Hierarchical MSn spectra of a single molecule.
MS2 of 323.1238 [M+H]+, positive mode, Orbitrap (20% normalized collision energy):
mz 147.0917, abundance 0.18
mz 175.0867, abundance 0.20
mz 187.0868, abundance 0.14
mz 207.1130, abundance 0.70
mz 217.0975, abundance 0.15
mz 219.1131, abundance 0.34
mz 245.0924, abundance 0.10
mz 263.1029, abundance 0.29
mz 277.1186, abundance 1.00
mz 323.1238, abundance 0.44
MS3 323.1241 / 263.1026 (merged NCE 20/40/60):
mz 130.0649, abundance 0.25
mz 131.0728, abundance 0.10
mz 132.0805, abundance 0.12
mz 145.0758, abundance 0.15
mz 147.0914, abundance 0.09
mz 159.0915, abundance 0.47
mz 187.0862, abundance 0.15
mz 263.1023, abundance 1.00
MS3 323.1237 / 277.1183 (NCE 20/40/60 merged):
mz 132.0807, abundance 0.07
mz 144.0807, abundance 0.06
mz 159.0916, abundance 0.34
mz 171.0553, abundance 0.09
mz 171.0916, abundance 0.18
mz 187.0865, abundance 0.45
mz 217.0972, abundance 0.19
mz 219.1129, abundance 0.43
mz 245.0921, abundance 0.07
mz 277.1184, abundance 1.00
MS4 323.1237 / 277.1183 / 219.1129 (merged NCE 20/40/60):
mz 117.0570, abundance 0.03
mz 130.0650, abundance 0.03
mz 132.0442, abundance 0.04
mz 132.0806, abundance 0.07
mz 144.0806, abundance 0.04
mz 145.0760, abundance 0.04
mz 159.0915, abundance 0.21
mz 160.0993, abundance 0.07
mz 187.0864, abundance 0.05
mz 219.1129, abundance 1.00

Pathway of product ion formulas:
C15H19N2O6+, minus C2H4O2 gives C13H15N2O4+
C15H19N2O6+, minus CH2O2 gives C14H17N2O4+, minus C2H2O2 gives C12H15N2O2+
- Provide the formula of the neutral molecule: C15H18N2O6
- 2D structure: C(OCC(=O)O)C(=O)Nc1ccc2c(c1)CCCN2C(=O)OC
- Which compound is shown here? (2-{[1-(methoxycarbonyl)-1,2,3,4-tetrahydroquinolin-6-yl]amino}-2-oxoethoxy)acetic acid
